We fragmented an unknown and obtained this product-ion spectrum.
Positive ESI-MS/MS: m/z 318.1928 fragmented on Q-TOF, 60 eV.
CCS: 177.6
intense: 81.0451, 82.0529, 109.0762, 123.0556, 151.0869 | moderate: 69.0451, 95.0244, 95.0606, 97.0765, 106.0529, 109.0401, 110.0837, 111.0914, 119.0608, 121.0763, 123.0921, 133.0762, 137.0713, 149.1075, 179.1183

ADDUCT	[M+H]+
NEUTRAL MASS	317.1852
PRECURSOR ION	C16H24N5O2+
FRAGMENTS	151.0869 C8H11N2O+; 123.0556 C6H7N2O+; 82.0529 C4H6N2+
FORMULA	C16H23N5O2
RDBE	8
GROUPS	aniline nitrogen; imidazole; pyrimidine
SMILES	CCOc1cc(NC2CCCOC2c2nccn2CC)ncn1
